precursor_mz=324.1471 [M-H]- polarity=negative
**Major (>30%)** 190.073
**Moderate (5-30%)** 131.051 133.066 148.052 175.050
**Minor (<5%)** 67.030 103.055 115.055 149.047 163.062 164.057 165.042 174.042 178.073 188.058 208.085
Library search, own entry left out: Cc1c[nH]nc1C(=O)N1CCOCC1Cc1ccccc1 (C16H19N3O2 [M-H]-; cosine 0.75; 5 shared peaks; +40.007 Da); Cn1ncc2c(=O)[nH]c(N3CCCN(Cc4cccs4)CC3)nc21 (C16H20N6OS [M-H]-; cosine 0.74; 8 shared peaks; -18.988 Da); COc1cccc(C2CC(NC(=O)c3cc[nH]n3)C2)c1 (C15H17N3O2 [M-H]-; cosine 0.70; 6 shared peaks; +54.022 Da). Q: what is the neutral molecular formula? C17H19N5O2. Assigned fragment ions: 190.073 C8H8N5O-; 133.066 C9H9O-; 131.051 C9H7O-. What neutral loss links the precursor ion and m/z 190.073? C9H10O. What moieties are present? benzene ring; morpholine; pyrazole; pyrimidine. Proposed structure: Cn1ncc2c(=O)[nH]c(N3CCOCC3Cc3ccccc3)nc21. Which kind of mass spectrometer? Bruker timsTOF Pro 2. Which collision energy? 40 eV. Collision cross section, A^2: 181.1.
